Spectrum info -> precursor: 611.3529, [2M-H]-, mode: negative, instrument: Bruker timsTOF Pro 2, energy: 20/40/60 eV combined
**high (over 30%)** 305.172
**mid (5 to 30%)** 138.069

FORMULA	C14H22N6O2
FRAGMENTS	305.172 C14H21N6O2-; 138.069 C6H8N3O-
GROUPS	tertiary amine; morpholine
SMILES	Cc1nnc(C2CN(Cc3n[nH]c(C(C)C)n3)CC(C)O2)o1
